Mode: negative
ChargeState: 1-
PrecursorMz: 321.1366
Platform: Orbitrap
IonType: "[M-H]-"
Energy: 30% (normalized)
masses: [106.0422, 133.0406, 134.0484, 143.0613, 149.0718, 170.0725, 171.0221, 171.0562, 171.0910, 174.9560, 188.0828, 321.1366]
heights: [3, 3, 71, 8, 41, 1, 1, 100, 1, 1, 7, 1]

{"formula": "C18H18N4O2", "smiles": "COc1ccc(C=NNC(=O)CCc2nc3ccccc3[nH]2)cc1"}
